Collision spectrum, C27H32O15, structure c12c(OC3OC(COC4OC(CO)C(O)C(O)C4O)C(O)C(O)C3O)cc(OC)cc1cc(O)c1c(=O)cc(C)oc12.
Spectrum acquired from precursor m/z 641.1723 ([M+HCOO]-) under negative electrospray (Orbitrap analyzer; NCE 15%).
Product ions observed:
# intense (>30%)
271.0602
# moderate (5-30%)
323.0974
# faint (<5%)
595.1667
